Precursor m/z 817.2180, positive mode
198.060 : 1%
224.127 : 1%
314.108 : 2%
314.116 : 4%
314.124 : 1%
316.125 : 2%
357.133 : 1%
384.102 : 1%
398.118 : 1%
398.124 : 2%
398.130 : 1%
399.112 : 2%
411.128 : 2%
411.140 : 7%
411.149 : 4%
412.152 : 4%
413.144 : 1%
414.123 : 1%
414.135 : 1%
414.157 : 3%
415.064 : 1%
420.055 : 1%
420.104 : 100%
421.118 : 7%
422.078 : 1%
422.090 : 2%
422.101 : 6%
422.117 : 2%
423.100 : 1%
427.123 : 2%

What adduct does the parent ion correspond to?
[2M+Na]+
Which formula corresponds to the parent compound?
C22H20FNO3S
Which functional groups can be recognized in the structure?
amide, methoxy, benzene ring, thiophene, aryl fluoride
Give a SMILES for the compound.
C(=O)(c1ccc(F)cc1)N1CCc2cc(OC)c(OC)cc2C1c1cccs1
MS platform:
Bruker timsTOF Pro 2
Collision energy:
40 eV
CCS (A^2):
280.4
